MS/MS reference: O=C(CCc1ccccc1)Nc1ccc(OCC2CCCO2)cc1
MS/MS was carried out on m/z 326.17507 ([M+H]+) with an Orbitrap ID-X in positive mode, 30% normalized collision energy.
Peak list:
MZ | rel. int.
----- | -----
43.01797 | 30
57.03364 | 3
57.06998 | 25
67.05433 | 44
85.06497 | 100
91.05437 | 4
105.07017 | 37
108.04475 | 3
110.06040 | 26
122.06046 | 5
133.06529 | 3
148.07631 | 3
176.10797 | 7
194.11862 | 9
242.11908 | 47
326.17758 | 27
